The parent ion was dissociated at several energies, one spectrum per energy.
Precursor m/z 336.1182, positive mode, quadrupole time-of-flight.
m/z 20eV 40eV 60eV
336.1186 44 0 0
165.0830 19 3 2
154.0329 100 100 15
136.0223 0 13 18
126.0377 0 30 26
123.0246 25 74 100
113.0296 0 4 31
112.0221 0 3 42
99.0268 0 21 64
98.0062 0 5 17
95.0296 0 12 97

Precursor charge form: [M+H]+
Formula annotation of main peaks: 165.0830 C9H10FN2+, 126.0377 C6H8NS+, 123.0246 C7H4FO+, 113.0296 C5H7NS+, 112.0221 C5H6NS+, 95.0296 C6H4F+
Elemental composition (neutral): C16H18FN3O2S
Q: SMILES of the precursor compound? c1nc(C(C)C)c(C(=O)NCCNC(=O)c2ccc(F)cc2)s1
What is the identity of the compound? 4-fluoro-N-(2-{[4-(propan-2-yl)-1,3-thiazol-5-yl]formamido}ethyl)benzamide
